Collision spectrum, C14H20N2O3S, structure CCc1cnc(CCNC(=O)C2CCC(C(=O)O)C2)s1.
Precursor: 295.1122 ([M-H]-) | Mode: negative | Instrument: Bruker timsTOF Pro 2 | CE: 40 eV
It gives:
95.051	52	C6H7O-
110.007	81	C5H4NS-
110.025	21	C5H4NO2-
112.076	725	C6H10NO-
124.023	373	C6H6NS-
126.038	999	C6H8NS-
138.056	792	C7H8NO2-
156.067	576	C7H10NO3-
Ion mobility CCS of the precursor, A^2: 169.8
